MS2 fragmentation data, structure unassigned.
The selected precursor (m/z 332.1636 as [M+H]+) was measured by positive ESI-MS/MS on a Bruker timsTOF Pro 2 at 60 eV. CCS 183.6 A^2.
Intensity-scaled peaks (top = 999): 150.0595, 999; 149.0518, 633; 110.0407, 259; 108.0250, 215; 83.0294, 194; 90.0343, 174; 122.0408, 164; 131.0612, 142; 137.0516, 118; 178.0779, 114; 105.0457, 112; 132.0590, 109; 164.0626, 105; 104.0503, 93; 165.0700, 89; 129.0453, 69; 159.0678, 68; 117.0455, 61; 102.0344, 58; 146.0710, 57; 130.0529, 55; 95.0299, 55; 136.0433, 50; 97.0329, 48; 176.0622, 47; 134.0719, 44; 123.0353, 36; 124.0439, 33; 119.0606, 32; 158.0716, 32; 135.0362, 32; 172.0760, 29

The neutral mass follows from [M+H]+ as 332.1636 - 1.0073 = 331.1563 Da.
Taking C15H18FN7O from the 44 candidates at 10 ppm (+1.9 ppm error, RDBE 10).
Which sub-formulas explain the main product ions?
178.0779 C9H9FN3+, loss of C6H10N4O
176.0622 C9H7FN3+, loss of C6H12N4O
164.0626 C8H7FN3+, loss of C7H12N4O
122.0408 C7H5FN+, loss of C8H14N6O
110.0407 C6H5FN+, loss of C9H14N6O
108.0250 C6H3FN+, loss of C9H16N6O
102.0344 C7H4N+, loss of C8H15FN6O
95.0299 C6H4F+, loss of C9H15N7O
90.0343 C6H4N+, loss of C9H15FN6O
Bond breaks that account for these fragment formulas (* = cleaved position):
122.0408 *CNc1ccc(F)c(*)c1
110.0407 *Nc1ccc(F)c(*)c1
108.0250 *Nc1ccc(F)c(*)c1
95.0299 *c1ccc(F)c(*)c1
Assigned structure Cc1nnnn1-c1cc(NCc2noc(CC(C)C)n2)ccc1F; molecular formula C15H18FN7O.
